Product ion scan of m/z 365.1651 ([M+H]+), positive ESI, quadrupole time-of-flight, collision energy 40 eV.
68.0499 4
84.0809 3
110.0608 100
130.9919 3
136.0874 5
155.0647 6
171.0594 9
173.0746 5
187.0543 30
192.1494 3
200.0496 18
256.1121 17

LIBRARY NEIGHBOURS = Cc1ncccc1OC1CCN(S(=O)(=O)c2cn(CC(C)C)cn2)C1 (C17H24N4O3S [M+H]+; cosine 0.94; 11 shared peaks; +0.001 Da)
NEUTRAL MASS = 364.1569
CANDIDATE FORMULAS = C17H22ClFN6 (-0.1 ppm), C14H25FN4O4S (-0.6 ppm), C17H24N4O3S (+2.5 ppm), C20H26FO3P (-7.0 ppm), C14H26Cl2N6O (+9.1 ppm); 77 CHNOPSFCl formulas within 10 ppm
FORMULA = C17H24N4O3S
FRAGMENTS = 256.1121 C11H18N3O2S+, 171.0594 C7H11N2OS+, 110.0608 C6H8NO+
RDBE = 8
GROUPS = sulfonamide; pyridine; pyrrolidine; imidazole
SMILES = Cc1ccc(OC2CCN(S(=O)(=O)c3cn(CC(C)C)cn3)C2)cn1
